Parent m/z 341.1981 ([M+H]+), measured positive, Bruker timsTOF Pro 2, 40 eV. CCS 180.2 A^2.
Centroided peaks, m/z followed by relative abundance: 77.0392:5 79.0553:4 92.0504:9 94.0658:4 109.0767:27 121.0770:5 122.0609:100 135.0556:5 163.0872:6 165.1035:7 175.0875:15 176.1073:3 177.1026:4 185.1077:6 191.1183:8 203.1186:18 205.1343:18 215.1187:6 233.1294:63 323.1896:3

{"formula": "C19H24N4O2", "smiles": "COc1cccc(CN2CCCC(C(=O)Nc3cccc(C)n3)C2)n1"}
